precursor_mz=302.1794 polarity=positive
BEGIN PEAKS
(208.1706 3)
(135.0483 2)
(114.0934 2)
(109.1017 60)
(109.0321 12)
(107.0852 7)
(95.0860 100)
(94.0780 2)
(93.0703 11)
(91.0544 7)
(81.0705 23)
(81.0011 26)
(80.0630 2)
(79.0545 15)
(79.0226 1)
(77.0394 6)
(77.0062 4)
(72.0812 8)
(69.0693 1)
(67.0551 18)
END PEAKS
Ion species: [M+H]+. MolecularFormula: C15H27NO3S. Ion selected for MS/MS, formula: C15H28NO3S+. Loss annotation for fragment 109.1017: C7H15NO3S. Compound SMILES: C1C2CCC(C2)C1CC(=O)N(C)C(C)CS(=O)(=O)CC. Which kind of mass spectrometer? Bruker timsTOF Pro 2. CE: 60 eV. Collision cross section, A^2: 169.7.
